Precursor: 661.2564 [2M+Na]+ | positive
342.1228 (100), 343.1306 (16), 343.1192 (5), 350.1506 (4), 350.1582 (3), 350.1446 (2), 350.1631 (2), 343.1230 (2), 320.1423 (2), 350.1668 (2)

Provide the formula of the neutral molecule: C16H18FN3O3. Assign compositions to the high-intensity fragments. 342.1228 C16H18FN3NaO3+. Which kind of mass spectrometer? Bruker timsTOF Pro 2. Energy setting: 20 eV. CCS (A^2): 244.8.
